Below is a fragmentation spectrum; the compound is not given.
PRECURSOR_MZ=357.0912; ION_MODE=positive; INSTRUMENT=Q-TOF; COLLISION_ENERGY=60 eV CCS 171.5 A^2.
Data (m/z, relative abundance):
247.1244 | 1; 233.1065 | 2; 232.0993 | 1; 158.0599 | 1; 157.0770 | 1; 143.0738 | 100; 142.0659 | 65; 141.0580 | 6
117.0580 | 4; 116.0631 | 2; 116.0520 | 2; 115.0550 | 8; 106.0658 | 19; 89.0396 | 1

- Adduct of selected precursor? [M+H]+
- Calc. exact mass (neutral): 356.0831
- Deduce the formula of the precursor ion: C18H17N2O4S+
- Main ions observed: 143.0738 C10H9N+, 142.0659 C10H8N+, 117.0580 C8H7N+, 106.0658 C7H8N+
- Calculated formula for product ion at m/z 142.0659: C10H8N+
- Precursor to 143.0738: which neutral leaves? C8H8NO4S
- Based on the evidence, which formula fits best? C18H16N2O4S
- Rings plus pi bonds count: 12
- Which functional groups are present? carboxylic acid, aniline nitrogen, sulfonamide, benzene ring, pyridine
- SMILES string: c12cccnc1ccc(C)c2S(=O)(=O)Nc1ccc(CC(=O)O)cc1
- Molecule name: 2-[4-(6-methylquinoline-5-sulfonamido)phenyl]acetic acid
